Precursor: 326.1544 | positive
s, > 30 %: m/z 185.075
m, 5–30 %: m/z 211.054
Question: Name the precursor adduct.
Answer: [M+H]+
Question: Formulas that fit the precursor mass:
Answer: C15H20F5NO (+1.9 ppm), C14H28ClNO3S (-2.2 ppm), C15H23N3O3S (+3.4 ppm), C20H23NOS (-9.0 ppm); 36 CHNOPSFCl formulas within 10 ppm
Question: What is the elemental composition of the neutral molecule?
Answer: C15H23N3O3S
Question: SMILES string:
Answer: CC1(NC(=O)Nc2ncc(C3CCOCC3)s2)CCCOC1
Question: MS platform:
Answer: Bruker timsTOF Pro 2
Question: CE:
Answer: 40 eV
Question: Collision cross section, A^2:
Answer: 179.8
